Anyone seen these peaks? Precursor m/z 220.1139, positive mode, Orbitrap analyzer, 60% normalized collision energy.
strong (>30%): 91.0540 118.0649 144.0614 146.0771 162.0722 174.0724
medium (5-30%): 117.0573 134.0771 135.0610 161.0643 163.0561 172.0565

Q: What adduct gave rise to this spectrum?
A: [M+H-H2O]+
Q: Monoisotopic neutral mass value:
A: 237.1172
Q: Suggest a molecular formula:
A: C11H16BNO4
Q: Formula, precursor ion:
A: C11H15BNO3+
Q: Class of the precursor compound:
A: Benzenoids > Phenol ethers
Q: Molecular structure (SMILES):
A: NCC1OB(O)c2c(OCCCO)cccc21
Q: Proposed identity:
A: Epetraborole
